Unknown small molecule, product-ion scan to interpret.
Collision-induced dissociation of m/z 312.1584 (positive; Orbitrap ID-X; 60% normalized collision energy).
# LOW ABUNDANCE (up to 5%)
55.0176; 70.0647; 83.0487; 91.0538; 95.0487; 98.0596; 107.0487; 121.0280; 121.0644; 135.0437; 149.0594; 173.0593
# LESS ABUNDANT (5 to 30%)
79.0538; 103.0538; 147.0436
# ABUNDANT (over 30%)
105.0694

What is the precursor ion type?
[M+H]+
Assigned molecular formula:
C19H21NO3
Structure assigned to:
3-(2,3-dihydro-1,4-benzodioxin-2-yl)-N-(1-phenylethyl)propanamide
Q: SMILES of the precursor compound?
CC(NC(=O)CCC1COc2ccccc2O1)c1ccccc1
